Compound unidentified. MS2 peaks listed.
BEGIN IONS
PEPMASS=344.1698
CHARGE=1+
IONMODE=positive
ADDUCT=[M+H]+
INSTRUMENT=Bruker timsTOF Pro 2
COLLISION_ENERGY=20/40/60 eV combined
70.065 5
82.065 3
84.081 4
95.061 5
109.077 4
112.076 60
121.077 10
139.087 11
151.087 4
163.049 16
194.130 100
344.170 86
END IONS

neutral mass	343.1620
precursor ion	C15H21F3N5O+
fragments	194.130 C10H16N3O+; 163.049 C6H6F3N2+; 112.076 C6H10NO+
formula	C15H20F3N5O
rdbe	7
groups	tertiary amine, morpholine, imidazole, pyrazole, trifluoromethyl
smiles	Cc1cnn(CC2CN(Cc3nccn3CC(F)(F)F)CCO2)c1
